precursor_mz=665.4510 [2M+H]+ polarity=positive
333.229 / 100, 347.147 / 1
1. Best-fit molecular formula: C18H28N4O2
2. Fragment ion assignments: 333.229 C18H29N4O2+
3. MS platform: Bruker timsTOF Pro 2
4. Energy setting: 20 eV
5. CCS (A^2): 265.9
